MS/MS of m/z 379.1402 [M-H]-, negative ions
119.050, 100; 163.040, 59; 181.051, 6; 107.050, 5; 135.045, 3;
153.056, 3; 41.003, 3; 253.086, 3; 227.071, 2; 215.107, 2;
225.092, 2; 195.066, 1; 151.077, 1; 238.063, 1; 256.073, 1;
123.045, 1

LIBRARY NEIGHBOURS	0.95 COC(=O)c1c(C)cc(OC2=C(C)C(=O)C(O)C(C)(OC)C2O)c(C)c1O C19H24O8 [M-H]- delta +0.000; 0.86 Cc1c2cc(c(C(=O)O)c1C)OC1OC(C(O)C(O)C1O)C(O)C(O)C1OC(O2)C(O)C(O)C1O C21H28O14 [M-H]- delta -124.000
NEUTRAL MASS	380.1471
CANDIDATE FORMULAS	C12H24N6O6S (-0.9 ppm), C19H24O8 (+0.9 ppm), C20H23ClF2N2O (+2.0 ppm); 52 CHNOPSFCl formulas within 5 ppm
FORMULA	C19H24O8
INSTRUMENT	Orbitrap ID-X
COLLISION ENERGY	NCE 60%
